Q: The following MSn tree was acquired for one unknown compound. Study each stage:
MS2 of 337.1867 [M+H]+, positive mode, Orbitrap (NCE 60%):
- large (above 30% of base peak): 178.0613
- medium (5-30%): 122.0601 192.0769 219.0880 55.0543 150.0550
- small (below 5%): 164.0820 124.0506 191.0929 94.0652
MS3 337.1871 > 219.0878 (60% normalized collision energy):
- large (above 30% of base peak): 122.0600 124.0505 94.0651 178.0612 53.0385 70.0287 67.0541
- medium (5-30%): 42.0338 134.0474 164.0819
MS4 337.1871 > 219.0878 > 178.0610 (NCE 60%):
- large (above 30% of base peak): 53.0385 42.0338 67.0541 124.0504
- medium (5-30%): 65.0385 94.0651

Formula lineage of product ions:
C16H25N4O4+ -(C6H14O2)-> C10H11N4O2+ -(C2H3N)-> C8H8N3O2+
FORMULA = C16H24N4O4
SMILES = CCC(C)C(CO)NC(=O)CCc1c(C)[nH]c2cc(=O)[nH]n2c1=O
